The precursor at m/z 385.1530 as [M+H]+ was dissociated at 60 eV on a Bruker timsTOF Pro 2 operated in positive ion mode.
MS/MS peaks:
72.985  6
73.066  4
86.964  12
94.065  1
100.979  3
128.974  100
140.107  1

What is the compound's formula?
C18H25ClN2O5
Give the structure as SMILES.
c1cc(C(=O)N2CCC3(CC2)CN(C(=O)C(CC)OC)CCO3)c(Cl)o1
Which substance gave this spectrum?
1-[9-(2-chlorofuran-3-carbonyl)-1-oxa-4,9-diazaspiro[5.5]undecan-4-yl]-2-methoxybutan-1-one
